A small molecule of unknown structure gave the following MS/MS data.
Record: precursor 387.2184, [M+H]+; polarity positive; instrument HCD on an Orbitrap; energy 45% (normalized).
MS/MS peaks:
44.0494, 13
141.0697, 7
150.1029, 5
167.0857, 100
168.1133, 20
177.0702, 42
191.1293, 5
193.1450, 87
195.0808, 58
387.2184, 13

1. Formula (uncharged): C24H26N4O
2. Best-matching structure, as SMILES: O=C(C1CC1c1ccc2ccccc2c1)N1CCn2c(nnc2C2CCCC2)C1
3. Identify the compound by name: 3-cyclopentyl-7-[2-(naphthalen-2-yl)cyclopropanecarbonyl]-5H,6H,7H,8H-[1,2,4]triazolo[4,3-a]pyrazine
